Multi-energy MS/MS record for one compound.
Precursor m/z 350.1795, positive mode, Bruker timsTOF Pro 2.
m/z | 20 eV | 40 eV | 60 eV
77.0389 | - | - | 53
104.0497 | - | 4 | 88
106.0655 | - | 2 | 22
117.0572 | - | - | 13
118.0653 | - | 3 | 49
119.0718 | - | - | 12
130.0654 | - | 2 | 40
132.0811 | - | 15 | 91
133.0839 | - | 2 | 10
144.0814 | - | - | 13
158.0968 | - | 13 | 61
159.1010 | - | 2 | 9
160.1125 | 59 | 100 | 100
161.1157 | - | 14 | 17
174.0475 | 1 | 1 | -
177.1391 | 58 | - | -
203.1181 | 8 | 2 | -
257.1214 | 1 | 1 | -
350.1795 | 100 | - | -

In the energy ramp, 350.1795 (C17H22F2N5O+) starts as the base peak and 160.1125 (C11H14N+) ends as it.
Adduct	[M+H]+
Formula	C17H21F2N5O
Smiles	O=C(Nc1cnn(CC(F)F)c1)NC1CCCN(c2ccccc2)C1
